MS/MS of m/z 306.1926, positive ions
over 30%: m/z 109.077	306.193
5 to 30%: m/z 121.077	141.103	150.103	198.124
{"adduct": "[M+H]+", "neutral_mass": "305.1852", "formula": "C15H23N5O2", "fragments": "198.124 C9H16N3O2+, 150.103 C8H12N3+, 109.077 C6H9N2+", "smiles": "Cn1cnc2c1CCN(CC(=O)NC1CCCCNC1=O)C2", "name": "2-{1-methyl-1H,4H,5H,6H,7H-imidazo[4,5-c]pyridin-5-yl}-N-(2-oxoazepan-3-yl)acetamide", "instrument": "Bruker timsTOF Pro 2", "collision_energy": "20 eV", "ccs": "166.5"}
